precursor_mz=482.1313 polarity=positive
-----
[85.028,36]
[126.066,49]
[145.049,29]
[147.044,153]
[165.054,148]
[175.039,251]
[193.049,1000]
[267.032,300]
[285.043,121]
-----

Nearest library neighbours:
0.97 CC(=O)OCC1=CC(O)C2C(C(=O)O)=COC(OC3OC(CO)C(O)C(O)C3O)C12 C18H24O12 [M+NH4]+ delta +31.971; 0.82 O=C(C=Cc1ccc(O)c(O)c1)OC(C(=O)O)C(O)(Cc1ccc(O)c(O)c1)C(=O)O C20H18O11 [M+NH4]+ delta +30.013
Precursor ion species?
[M+NH4]+
What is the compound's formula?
C18H24O12S
SMILES:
CSC(=O)OCC1=CC(O)C2C(C(=O)O)=COC(OC3OC(CO)C(O)C(O)C3O)C12
Compound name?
paederosidic acid
MS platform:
Orbitrap ID-X
CE:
NCE 20
